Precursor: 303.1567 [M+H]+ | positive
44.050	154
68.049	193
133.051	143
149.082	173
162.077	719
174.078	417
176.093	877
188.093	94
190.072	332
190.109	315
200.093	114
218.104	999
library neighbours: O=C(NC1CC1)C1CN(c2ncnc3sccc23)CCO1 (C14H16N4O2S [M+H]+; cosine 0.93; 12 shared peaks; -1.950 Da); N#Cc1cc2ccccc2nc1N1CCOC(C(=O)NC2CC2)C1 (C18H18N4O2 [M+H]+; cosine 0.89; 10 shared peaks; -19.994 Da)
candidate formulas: C14H18N6O2 (+1.0 ppm), C8H24Cl2N8 (-2.2 ppm), C11H22ClF3N4 (+3.0 ppm), C19H23FS (-3.4 ppm); 13 CHNOPSFCl formulas within 5 ppm
formula: C14H18N6O2
smiles: n1cc2c(N3CCOC(C(=O)NC4CC4)C3)ncnc2n1C
name: N-cyclopropyl-4-{1-methyl-1H-pyrazolo[3,4-d]pyrimidin-4-yl}morpholine-2-carboxamide
instrument: Orbitrap ID-X
collision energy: 60% (normalized)
